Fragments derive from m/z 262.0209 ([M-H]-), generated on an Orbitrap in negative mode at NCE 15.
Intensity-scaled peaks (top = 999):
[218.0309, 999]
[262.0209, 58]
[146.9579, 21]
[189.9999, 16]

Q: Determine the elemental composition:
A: C9H13NO4S2
Q: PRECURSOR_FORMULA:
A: C9H12NO4S2-
Q: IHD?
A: 4
Q: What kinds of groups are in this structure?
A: carboxylic acid, sulfonamide, thiophene
Q: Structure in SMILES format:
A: CCN(CC)S(=O)(=O)c1csc(C(=O)O)c1
